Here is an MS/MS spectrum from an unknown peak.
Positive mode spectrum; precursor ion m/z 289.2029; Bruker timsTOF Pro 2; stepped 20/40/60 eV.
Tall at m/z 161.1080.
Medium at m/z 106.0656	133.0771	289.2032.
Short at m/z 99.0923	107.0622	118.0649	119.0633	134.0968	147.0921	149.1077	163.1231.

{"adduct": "[M+H]+", "formula": "C16H24N4O", "groups": "lactam, tertiary amine, pyridine, pyrrolidine", "smiles": "CC1CC(=O)NCCN1Cc1ccc(N2CCCC2)nc1"}
